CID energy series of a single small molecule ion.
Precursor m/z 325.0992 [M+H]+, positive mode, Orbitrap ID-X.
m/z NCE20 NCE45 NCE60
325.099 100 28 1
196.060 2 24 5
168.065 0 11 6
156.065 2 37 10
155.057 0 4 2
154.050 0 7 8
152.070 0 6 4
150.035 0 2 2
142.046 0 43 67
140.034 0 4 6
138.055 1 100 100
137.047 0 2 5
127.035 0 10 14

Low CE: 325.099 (C15H15F2N2O4+) most intense. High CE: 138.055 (C7H8NO2+) most intense.
FRAGMENTS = 196.060 C9H10NO4+, 168.065 C8H10NO3+, 156.065 C7H10NO3+, 142.046 C7H6F2N+, 138.055 C7H8NO2+
FORMULA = C15H14F2N2O4
SMILES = COc1cn(CC(=O)Nc2ccc(F)cc2F)c(CO)cc1=O
